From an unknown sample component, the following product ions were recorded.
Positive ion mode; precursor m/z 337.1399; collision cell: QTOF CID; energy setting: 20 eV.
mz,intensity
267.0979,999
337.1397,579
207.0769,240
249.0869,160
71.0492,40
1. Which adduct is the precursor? [M+H]+
2. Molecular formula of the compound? C16H20N2O6
3. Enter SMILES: O(c1cc(C(=O)N2CCOCC2CC(=O)O)ccn1)C1CCOC1
